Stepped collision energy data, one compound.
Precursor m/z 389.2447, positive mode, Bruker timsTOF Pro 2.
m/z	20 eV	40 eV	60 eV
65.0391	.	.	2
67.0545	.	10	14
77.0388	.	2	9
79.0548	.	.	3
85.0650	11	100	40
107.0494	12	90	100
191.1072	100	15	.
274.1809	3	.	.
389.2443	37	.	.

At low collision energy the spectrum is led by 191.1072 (C12H15O2+); at high energy, 107.0494 (C7H7O+) takes over.
1. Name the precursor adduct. [M+H]+
2. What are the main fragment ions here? 191.1072 C12H15O2+; 107.0494 C7H7O+; 85.0650 C5H9O+; 67.0545 C5H7+
3. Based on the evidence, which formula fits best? C22H32N2O4
4. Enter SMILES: O=C(C1CCCCN1Cc1ccc(OCC2CCCO2)cc1)N1CCOCC1
5. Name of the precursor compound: 4-[1-({4-[(oxolan-2-yl)methoxy]phenyl}methyl)piperidine-2-carbonyl]morpholine
